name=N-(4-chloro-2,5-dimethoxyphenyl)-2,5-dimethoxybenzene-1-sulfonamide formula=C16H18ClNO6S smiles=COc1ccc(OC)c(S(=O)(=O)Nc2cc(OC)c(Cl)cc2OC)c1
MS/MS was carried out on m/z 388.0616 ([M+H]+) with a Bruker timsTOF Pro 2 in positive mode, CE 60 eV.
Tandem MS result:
WEAK | 122.0256 128.9967
MEDIUM | 108.0447 123.0448 144.0217
STRONG | 172.0164
